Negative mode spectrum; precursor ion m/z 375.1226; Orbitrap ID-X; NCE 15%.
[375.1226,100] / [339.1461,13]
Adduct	[M+Cl]-
Candidate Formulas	C18H20N4O3 (-1.0 ppm), C11H26ClN6O2P (-3.4 ppm), C13H23F3N4OS (-3.7 ppm); 26 CHNOPSFCl formulas within 5 ppm
Formula	C18H20N4O3
Smiles	c1(-n2cccn2)ccc(C(O)CNC(=O)Cc2c(C)noc2C)cc1
